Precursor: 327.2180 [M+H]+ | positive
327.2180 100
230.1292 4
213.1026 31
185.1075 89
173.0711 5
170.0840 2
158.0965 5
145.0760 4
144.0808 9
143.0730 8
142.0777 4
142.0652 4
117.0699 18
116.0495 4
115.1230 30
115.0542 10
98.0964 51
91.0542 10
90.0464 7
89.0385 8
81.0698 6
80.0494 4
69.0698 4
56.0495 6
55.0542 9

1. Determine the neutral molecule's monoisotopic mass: 326.2107
2. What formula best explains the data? C19H26N4O
3. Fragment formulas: 213.1026 C13H13N2O+, 185.1075 C12H13N2+, 98.0964 C6H12N+
4. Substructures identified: amide; primary amine; benzene ring; pyrrolidine; pyrazole
5. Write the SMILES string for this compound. c1(CC(=O)N2CC(CN)CC2C)ccc(-n2nc(C)cc2C)cc1
6. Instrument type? Orbitrap ID-X, MSn scans merged into one pseudo-MS2
7. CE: merged NCE 20/40/45/60
